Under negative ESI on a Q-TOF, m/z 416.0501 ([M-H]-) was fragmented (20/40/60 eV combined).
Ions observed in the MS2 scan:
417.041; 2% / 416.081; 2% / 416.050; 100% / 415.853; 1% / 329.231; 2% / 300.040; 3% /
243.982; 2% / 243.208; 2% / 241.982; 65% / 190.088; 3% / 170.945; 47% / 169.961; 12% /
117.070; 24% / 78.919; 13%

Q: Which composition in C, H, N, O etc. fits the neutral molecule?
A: C20H20BrNO4
Q: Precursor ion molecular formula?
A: C20H19BrNO4-
Q: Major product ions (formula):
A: 300.040 C16H15BrN-; 241.982 C9H9BrNO2-; 170.945 C6H4BrO-; 117.070 C9H9-; 78.919 Br-
Q: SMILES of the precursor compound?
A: CC(Oc1ccc(Br)cc1)C(=O)N1CC(C(=O)O)C(c2ccccc2)C1
